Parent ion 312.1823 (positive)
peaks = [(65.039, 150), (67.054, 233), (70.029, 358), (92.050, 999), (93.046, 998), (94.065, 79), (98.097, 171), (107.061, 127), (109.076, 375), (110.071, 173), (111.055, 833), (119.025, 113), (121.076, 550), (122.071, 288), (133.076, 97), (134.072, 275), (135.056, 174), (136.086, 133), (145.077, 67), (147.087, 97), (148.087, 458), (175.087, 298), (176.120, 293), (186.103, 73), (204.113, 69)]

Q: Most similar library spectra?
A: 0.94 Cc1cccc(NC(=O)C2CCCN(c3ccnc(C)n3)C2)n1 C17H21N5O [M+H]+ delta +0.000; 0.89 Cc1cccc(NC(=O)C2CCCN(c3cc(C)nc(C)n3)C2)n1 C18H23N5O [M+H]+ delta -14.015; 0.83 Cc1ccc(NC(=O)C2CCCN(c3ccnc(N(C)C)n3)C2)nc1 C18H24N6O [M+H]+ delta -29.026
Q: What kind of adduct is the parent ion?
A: [M+H]+
Q: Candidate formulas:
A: C17H21N5O (+1.3 ppm), C13H26FNO6 (+2.0 ppm), C12H27FN3O3P (-7.7 ppm), C14H25N5OS (-9.5 ppm), C17H26FNOS (+10.0 ppm); 21 CHNOPSFCl formulas within 10 ppm
Q: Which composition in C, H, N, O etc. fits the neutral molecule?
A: C17H21N5O
Q: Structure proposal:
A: C(=O)(Nc1ccc(C)cn1)C1CCCN(c2ccnc(C)n2)C1
Q: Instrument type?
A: Bruker timsTOF Pro 2
Q: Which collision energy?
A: 60 eV
Q: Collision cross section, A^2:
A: 178.9
